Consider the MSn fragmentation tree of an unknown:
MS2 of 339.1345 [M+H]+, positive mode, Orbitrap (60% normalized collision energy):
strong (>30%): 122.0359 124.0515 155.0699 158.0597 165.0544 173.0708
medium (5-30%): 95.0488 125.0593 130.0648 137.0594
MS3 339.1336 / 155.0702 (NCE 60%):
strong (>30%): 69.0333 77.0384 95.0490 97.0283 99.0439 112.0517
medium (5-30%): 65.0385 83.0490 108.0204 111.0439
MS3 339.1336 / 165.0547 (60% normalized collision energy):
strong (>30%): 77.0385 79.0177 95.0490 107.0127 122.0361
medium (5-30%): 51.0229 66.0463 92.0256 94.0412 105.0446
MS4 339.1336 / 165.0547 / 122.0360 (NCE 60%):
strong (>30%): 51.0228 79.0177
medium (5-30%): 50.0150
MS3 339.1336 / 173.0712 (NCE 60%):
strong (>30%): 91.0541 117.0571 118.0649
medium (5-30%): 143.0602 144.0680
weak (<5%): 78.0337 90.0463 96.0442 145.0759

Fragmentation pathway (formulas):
C19H19N2O4+, minus C10H10N2O gives C9H9O3+, minus C2H3O gives C7H6O2+
C19H19N2O4+, minus C9H10O3 gives C10H9N2O+
Formula: C19H18N2O4
Smiles: c1(CNC(=O)c2cc(OC)cc(OC)c2)ccc(-c2ccoc2)nc1
